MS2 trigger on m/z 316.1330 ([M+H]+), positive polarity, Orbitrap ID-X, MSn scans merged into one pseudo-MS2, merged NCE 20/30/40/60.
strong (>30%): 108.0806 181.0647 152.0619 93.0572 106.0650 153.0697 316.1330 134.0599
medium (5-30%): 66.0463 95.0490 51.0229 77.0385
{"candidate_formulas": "C21H17NO2 (-0.7 ppm), C11H23FNO6P (+3.2 ppm), C15H23Cl2N3 (-3.7 ppm); 24 CHNOPSFCl formulas within 5 ppm", "formula": "C21H17NO2", "precursor_ion": "C21H18NO2+", "fragments": "181.0647 C13H9O+; 152.0619 C12H8+; 108.0806 C7H10N+; 106.0650 C7H8N+; 93.0572 C6H7N+", "smiles": "CN(C(=O)Cc1coc2ccc3ccccc3c12)c1ccccc1"}
